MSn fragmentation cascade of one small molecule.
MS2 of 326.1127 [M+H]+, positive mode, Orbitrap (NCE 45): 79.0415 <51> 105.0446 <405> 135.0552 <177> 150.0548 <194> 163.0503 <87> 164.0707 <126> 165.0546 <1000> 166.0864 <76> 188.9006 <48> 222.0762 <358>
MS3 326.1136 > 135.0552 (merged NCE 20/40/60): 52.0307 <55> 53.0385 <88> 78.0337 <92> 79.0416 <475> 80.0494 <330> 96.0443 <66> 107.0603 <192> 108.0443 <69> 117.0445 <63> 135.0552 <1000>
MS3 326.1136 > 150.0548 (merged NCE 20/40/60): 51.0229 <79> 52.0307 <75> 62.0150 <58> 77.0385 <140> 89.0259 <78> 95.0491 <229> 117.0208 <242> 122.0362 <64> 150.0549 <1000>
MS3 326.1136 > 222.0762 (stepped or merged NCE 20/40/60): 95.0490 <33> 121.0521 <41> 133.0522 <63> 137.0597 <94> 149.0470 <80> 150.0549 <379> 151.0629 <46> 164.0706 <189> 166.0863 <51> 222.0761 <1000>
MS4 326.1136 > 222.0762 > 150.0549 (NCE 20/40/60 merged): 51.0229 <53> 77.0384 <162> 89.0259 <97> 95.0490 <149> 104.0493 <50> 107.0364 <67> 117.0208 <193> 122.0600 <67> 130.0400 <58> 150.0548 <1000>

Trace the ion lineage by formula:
C17H16N3O4+ -(C9H8N2O2)-> C8H8NO2+
FORMULA: C17H15N3O4
SMILES: COc1ccc(C(=O)Nc2cc(-c3cccnc3)no2)c(OC)c1
NAME: 2,4-DIMETHOXY-N-[3-(PYRIDIN-3-YL)-1,2-OXAZOL-5-YL]BENZAMIDE
